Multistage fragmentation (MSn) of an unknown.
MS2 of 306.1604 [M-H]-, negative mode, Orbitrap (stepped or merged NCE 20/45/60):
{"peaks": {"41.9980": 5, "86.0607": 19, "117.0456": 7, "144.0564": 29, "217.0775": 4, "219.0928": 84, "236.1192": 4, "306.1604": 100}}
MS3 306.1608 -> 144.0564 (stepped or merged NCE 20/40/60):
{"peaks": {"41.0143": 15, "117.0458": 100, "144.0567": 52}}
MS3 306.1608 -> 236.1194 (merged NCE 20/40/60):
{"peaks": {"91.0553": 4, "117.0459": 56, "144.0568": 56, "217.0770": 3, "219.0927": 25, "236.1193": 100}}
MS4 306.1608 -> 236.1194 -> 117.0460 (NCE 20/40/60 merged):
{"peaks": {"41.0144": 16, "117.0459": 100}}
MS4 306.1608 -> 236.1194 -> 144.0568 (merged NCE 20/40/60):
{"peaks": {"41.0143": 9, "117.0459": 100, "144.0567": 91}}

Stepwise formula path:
C19H20N3O- -(C11H14O)-> C8H6N3-
C19H20N3O- -(C4H6O)-> C15H14N3- -(C8H9N)-> C7H5N2-
C19H20N3O- -(C4H6O)-> C15H14N3- -(C7H8)-> C8H6N3-
formula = C19H21N3O
smiles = C(Cc1ccccc1)(NC(=O)C(C)C)c1nc2ccccc2[nH]1
